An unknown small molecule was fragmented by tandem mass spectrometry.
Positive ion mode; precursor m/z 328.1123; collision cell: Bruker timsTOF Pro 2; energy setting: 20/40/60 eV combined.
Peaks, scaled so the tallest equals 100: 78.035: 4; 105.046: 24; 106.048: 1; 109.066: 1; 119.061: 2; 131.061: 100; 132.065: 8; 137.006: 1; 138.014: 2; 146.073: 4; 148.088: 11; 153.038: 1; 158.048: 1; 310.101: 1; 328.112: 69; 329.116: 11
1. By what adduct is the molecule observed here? [M+H]+
2. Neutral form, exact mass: 327.1041
3. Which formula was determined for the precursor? C17H18N3O2S+
4. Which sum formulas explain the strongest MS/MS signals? 148.088 C8H10N3+; 146.073 C8H8N3+; 131.061 C8H7N2+
5. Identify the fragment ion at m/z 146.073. C8H8N3+
6. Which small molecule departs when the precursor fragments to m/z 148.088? C9H8O2S
7. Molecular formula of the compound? C17H17N3O2S
8. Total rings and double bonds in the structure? 11
9. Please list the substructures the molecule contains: amide, methoxy, thioether, benzene ring, pyridine, imidazole
10. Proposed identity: N-({imidazo[1,2-a]pyridin-2-yl}methyl)-2-[(3-methoxyphenyl)sulfanyl]acetamide
11. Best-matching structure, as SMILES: COc1cccc(SCC(=O)NCc2cn3ccccc3n2)c1
